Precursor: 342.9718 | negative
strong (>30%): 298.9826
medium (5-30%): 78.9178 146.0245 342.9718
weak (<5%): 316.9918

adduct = [M-H]-
neutral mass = 343.9797
formula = C15H9BrN2O3
neutral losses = CO2 (carbon dioxide) to 298.9826
smiles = O=C(O)c1ccccc1-c1nnc(-c2ccc(Br)cc2)o1
name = 2-[5-(4-bromophenyl)-1,3,4-oxadiazol-2-yl]benzoic acid
instrument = Bruker timsTOF Pro 2
collision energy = 20 eV
ccs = 233.1
